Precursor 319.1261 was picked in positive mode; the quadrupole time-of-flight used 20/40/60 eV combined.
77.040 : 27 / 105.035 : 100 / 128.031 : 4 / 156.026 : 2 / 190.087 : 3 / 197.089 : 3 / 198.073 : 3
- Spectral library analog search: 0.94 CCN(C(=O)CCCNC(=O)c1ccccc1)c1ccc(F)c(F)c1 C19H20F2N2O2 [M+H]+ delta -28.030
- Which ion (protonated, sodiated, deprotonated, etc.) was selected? [M+H]+
- Determine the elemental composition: C17H16F2N2O2
- Which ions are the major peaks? 198.073 C10H10F2NO+; 128.031 C6H4F2N+
- Proposed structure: O=C(CCCNC(=O)c1ccccc1)Nc1c(F)cccc1F
